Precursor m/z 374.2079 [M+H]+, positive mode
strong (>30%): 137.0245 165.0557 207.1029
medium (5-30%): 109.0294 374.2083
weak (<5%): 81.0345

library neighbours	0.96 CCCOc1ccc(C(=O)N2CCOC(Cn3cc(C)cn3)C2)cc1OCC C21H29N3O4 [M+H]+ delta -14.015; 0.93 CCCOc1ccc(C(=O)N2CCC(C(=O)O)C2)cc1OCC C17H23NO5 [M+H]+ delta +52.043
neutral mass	373.2002
formula	C20H27N3O4
fragments	207.1029 C12H15O3+; 165.0557 C9H9O3+; 109.0294 C6H5O2+
smiles	CCCOc1ccc(C(=O)N2CCOC(Cn3cccn3)C2)cc1OCC
name	4-(3-ethoxy-4-propoxybenzoyl)-2-[(1H-pyrazol-1-yl)methyl]morpholine
instrument	Bruker timsTOF Pro 2
collision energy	20/40/60 eV combined
ccs	196.5
